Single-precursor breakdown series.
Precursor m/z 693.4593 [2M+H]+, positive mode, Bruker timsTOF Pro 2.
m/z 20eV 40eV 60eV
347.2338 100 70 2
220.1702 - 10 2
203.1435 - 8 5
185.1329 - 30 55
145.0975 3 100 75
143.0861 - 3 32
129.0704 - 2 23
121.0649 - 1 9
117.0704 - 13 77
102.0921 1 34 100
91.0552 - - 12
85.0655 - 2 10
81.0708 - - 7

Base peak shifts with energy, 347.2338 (C20H31N2O3+) first, then 102.0921 (C5H12NO+) at the top of the ramp.
{"fragments": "347.2338 C20H31N2O3+, 185.1329 C14H17+, 145.0975 C6H13N2O2+, 143.0861 C11H11+, 129.0704 C10H9+, 117.0704 C9H9+, 102.0921 C5H12NO+, 91.0552 C7H7+", "formula": "C20H30N2O3", "smiles": "O=C(NC1CCOCC1)NC(c1ccccc1)C1(CO)CCCCC1"}
